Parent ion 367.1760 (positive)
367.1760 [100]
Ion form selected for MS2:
[M+H]+
Monoisotopic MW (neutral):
366.1692
Which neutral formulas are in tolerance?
C8H22F4N10S (+0.4 ppm), C16H27FO8 (-0.7 ppm), C20H22N4O3 (-1.3 ppm), C11H24FN8O3P (-1.6 ppm); 32 CHNOPSFCl formulas within 5 ppm
From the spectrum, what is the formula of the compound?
C20H22N4O3
What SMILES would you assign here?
Cc1nc2c3ccccc3nn2c(C)c1CCC(=O)N1CCCC1C(=O)O
Which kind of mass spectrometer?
Orbitrap ID-X
Which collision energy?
NCE 15%
